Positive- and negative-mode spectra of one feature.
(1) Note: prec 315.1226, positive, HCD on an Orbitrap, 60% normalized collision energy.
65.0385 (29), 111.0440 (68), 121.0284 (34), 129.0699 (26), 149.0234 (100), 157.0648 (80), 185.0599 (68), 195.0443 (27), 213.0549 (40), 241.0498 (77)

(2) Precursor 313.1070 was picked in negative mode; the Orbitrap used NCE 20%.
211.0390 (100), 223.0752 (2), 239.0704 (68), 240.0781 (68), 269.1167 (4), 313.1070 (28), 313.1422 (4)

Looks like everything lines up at 314.1153 from 315.1226 as [M+H]+, 314.1143 from 313.1070 as [M-H]- neutral.
formula	C18H18O5
fragments	from the [M+H]+ precursor, 241.0498 C14H9O4+; 213.0549 C13H9O3+; 195.0443 C13H7O2+; 149.0234 C8H5O3+; 121.0284 C7H5O2+
smiles	CCOc1ccc(C(=O)c2ccccc2C(=O)O)cc1OCC
